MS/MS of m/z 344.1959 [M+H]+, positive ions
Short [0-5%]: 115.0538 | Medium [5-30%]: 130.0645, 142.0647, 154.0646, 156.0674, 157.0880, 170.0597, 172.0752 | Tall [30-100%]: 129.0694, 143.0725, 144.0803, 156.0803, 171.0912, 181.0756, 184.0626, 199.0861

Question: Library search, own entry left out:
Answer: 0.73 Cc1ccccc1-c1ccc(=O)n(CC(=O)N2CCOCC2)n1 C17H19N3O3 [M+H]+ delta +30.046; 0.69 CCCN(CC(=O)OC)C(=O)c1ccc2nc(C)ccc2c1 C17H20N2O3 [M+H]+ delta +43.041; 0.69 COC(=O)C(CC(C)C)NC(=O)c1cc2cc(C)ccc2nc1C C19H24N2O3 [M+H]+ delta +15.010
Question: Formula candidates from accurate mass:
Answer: C15H29F3NO2P (-0.5 ppm), C11H29N5O5S (-0.9 ppm), C19H25N3O3 (-2.8 ppm), C10H27FN7O3P (-3.1 ppm); 18 CHNOPSFCl formulas within 5 ppm
Question: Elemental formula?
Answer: C19H25N3O3
Question: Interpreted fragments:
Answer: 199.0861 C12H11N2O+, 184.0626 C11H8N2O+, 156.0803 C11H10N+, 144.0803 C10H10N+, 143.0725 C10H9N+
Question: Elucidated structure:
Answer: COC(=O)C(CC(C)C)NC(=O)N1CCc2c([nH]c3ccccc23)C1
Question: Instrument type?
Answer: Orbitrap ID-X
Question: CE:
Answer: NCE 60
